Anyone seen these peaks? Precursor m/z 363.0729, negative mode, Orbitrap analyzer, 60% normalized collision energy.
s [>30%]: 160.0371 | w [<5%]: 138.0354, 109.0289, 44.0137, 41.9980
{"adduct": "[M+Cl]-", "neutral_mass": "328.1035", "candidate_formulas": "C15H15F3N2O3 (+0.1 ppm), C10H21N2O8P (-0.2 ppm), C21H16N2S (+0.2 ppm), C20H18ClFO (+1.5 ppm); 40 CHNOPSFCl formulas within 5 ppm", "formula": "C15H15F3N2O3", "fragments": "109.0289 C6H5O2-", "diagnostic_ions": "41.9980 = cyanate", "groups": "alcohol, urea, benzene ring, furan, trifluoromethyl", "smiles": "O=C(NCCC(O)c1ccco1)Nc1ccc(C(F)(F)F)cc1"}
